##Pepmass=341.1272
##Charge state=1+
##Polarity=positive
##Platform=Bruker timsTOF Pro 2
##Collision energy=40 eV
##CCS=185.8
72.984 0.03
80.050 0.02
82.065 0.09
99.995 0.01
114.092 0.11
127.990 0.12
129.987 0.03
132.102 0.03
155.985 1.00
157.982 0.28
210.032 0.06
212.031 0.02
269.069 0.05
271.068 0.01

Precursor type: [M+H]+. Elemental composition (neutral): C16H21ClN2O4. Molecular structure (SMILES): COC1CC(CO)N(C(=O)c2cnc(OCC3CC3)c(Cl)c2)C1.
